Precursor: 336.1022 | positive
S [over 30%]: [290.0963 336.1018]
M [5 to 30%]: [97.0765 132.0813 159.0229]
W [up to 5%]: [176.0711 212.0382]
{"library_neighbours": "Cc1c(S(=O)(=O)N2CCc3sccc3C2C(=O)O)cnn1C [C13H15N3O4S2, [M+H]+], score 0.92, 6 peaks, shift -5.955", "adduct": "[M+H]+", "neutral_mass": "335.0940", "candidate_formulas": "C13H11F2N7O2 (+2.1 ppm), C20H14FNO3 (-2.5 ppm), C15H17N3O4S (+2.8 ppm), C10H15ClF5N5 (+3.9 ppm), C15H14FN3O5 (+9.5 ppm); 78 CHNOPSFCl formulas within 10 ppm", "formula": "C15H17N3O4S", "fragments": "290.0963 C14H16N3O2S+, 132.0813 C9H10N+, 97.0765 C5H9N2+", "smiles": "Cc1c(S(=O)(=O)N2CCc3ccccc3C2C(=O)O)cnn1C", "instrument": "Bruker timsTOF Pro 2", "collision_energy": "20 eV"}
